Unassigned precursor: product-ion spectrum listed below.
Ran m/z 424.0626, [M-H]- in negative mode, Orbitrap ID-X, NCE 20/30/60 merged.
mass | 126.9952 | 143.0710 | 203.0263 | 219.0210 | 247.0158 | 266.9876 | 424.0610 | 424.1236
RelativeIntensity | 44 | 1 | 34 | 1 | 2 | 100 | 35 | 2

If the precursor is [M-H]-, then M = 424.0626 + 1.0073 = 425.0699 Da.
Elemental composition C19H20ClNO6S (-0.3 ppm, RDBE 10), picked from 123 formulas within 5 ppm.
What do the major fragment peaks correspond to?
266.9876 C12H8ClO3S-, loss of C7H11NO3
203.0263 C12H8ClO-, loss of C7H11NO5S
126.9952 C6H4ClO-, loss of C13H15NO5S
Portions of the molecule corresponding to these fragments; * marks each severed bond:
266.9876 *S(=O)(=O)c1ccc(Oc2ccc(Cl)cc2)cc1
203.0263 *c1ccc(Oc2ccc(Cl)cc2)cc1
126.9952 *Oc1ccc(Cl)cc1
Classification: Diphenylethers
Formula C19H20ClNO6S - structure O=C(NO)C1(CS(=O)(=O)c2ccc(Oc3ccc(Cl)cc3)cc2)CCOCC1.
